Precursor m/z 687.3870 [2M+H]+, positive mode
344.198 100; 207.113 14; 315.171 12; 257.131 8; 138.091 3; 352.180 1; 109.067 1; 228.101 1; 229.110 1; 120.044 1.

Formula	C19H25N3O3
Precursor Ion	C38H51N6O6+
Name	N-[4-(morpholine-4-carbonyl)phenyl]-6-azaspiro[2.5]octane-1-carboxamide
Smiles	O=C(Nc1ccc(C(=O)N2CCOCC2)cc1)C1CC12CCNCC2
Instrument	Bruker timsTOF Pro 2
Collision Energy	stepped 20/40/60 eV
Ccs	268.4
